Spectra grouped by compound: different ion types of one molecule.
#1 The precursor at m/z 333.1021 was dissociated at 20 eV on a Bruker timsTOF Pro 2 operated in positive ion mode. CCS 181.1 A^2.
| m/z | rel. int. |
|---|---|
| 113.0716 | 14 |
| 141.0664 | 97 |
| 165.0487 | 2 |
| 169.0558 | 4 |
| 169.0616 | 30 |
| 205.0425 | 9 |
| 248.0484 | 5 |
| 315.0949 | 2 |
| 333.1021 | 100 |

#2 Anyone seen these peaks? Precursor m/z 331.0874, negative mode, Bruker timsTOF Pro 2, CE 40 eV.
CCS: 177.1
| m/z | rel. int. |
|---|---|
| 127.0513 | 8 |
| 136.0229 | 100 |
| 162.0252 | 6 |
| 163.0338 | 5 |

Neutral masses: 332.0948 from 333.1021 as [M+H]+; 332.0947 from 331.0874 as [M-H]-.
Formula	C15H16N4O3S
Fragments	from the [M-H]- precursor, 163.0338 C8H7N2S-; 136.0229 C7H6NS-; 127.0513 C5H7N2O2-
Smiles	CC1(C)NC(=O)N(CC(=O)Nc2sc3c(c2C#N)CCC3)C1=O
